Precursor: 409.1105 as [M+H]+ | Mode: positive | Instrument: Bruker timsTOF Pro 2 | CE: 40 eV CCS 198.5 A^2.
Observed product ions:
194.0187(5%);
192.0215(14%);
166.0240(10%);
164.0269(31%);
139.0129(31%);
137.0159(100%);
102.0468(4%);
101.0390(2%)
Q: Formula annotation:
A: C18H21ClN4O3S
Q: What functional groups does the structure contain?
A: sulfonamide; benzene ring; pyrazole; aryl chloride
Q: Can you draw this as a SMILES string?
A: CCN(C)S(=O)(=O)c1c(C)nn(Cc2coc(-c3ccc(Cl)cc3)n2)c1C
Q: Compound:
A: 1-{[2-(4-chlorophenyl)-1,3-oxazol-4-yl]methyl}-N-ethyl-N,3,5-trimethyl-1H-pyrazole-4-sulfonamide
